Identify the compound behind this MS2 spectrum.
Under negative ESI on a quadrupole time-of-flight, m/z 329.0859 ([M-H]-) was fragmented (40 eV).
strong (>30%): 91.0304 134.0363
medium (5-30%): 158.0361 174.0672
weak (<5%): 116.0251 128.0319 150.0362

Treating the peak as [M-H]- leaves a neutral of 329.0859 + 1.0073 = 330.0932 Da.
Of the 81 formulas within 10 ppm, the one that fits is C16H12F2N4O2 (+1.0 ppm, RDBE 12).
MS2 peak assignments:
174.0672 C9H8N3O-, loss of C7H3F2NO
158.0361 C8H4N3O-, loss of C8H7F2NO
134.0363 C6H4N3O-, loss of C10H7F2NO
116.0251 C6H2N3-, loss of C10H9F2NO2
91.0304 C5H3N2-, loss of C11H8F2N2O2
Correct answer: N#Cc1c[nH]c(C(=O)NC2CC(=O)N(c3c(F)cccc3F)C2)c1 with formula C16H12F2N4O2
